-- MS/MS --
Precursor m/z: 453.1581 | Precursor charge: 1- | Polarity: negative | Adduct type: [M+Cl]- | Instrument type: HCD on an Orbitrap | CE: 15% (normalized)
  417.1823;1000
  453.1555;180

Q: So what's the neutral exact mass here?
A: 418.1893
Q: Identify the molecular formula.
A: C25H26N2O4
Q: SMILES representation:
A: c1ccc(C)c(OCC(=O)Nc2cccc(C(=O)Nc3ccccc3OCC)c2)c1C
